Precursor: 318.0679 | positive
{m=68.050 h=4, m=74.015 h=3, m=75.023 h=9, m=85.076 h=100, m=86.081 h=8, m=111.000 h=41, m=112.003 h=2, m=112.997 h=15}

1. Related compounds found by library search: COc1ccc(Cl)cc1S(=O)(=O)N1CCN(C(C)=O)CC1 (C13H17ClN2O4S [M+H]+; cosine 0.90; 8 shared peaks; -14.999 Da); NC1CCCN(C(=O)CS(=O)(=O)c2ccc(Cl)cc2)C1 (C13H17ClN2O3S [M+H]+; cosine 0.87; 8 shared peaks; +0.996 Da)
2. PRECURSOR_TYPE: [M+H]+
3. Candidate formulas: C9H19NO7S2 (+1.0 ppm), C12H16ClN3O3S (+1.7 ppm), C15H12FN3O2S (-8.8 ppm); 67 CHNOPSFCl formulas within 10 ppm
4. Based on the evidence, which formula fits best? C12H16ClN3O3S
5. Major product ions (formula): 111.000 C6H4Cl+; 85.076 C4H9N2+; 75.023 C6H3+; 68.050 C4H6N+
6. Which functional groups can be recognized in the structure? sulfonamide; urea; benzene ring; piperazine; aryl chloride
7. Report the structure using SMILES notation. C1CN(S(=O)(=O)c2ccc(Cl)cc2)CCN1C(=O)NC
8. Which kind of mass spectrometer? Bruker timsTOF Pro 2
9. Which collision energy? 60 eV
10. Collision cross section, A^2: 165.2
